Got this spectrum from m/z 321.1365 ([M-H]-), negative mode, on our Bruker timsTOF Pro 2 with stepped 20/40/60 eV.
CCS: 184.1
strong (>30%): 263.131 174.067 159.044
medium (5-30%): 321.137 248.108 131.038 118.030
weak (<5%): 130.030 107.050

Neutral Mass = 322.1430
Formula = C18H18N4O2
Fragments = 263.131 C16H15N4-, 174.067 C9H8N3O-, 118.030 C7H4NO-
Smiles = Cc1cccc(NC(=O)COc2ccc(-c3ncnn3C)cc2)c1
